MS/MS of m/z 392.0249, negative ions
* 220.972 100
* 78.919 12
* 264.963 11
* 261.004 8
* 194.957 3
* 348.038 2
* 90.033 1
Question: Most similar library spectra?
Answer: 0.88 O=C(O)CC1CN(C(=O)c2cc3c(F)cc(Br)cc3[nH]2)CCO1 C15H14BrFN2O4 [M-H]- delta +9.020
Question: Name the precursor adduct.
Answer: [M-H]-
Question: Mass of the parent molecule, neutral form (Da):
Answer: 393.0324
Question: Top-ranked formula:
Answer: C16H16BrN3O4
Question: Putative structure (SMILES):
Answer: O=C(O)CC1CN(C(=O)c2cn(-c3ccc(Br)cc3)cn2)CCO1
Question: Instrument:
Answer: Bruker timsTOF Pro 2
Question: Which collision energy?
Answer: 40 eV
Question: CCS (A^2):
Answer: 183.3
